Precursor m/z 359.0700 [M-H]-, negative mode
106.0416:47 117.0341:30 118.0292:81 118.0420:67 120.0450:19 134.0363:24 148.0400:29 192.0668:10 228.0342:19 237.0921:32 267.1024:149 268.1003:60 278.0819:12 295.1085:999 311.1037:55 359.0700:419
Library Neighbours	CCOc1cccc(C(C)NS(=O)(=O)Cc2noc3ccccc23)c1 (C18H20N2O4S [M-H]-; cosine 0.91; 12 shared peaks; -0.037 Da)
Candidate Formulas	C15H18F2N2O2S2 (-1.4 ppm), C17H16N2O5S (-2.0 ppm), C10H18F6N2OS2 (+2.2 ppm); 138 CHNOPSFCl formulas within 10 ppm
Formula	C17H16N2O5S
Smiles	CC(NS(=O)(=O)Cc1noc2ccccc12)c1ccc2c(c1)OCO2
Instrument	Bruker timsTOF Pro 2
Collision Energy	20 eV
Ccs	178.9
